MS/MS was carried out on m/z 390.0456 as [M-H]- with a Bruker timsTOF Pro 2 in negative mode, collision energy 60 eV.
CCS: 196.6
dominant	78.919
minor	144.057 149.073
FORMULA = C17H18BrN3O3
FRAGMENTS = 149.073 C8H9N2O-, 78.919 Br-
SMILES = COCc1ncc2c(n1)CCN(Cc1ccc(C(=O)O)cc1Br)C2
